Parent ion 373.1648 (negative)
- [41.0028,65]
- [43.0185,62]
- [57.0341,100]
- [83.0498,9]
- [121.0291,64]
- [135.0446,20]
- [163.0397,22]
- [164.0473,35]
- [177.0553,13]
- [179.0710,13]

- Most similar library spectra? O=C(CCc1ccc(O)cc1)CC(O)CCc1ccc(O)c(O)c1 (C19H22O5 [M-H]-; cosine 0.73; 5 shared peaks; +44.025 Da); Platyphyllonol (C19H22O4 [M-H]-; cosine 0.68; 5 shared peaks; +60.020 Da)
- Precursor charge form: [M-H]-
- Formula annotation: C21H26O6
- Natural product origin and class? Shikimates and Phenylpropanoids / Diarylheptanoids
- Identify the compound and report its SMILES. c1(CCC(O)CC(=O)CCc2ccc(O)c(OC)c2)ccc(O)c(OC)c1
- State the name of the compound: (5S)-5-hydroxy-1,7-bis(4-hydroxy-3-methoxyphenyl)heptan-3-one
- Organism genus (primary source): Zingiber
- Which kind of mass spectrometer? Orbitrap ID-X
- Which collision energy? 60% (normalized)
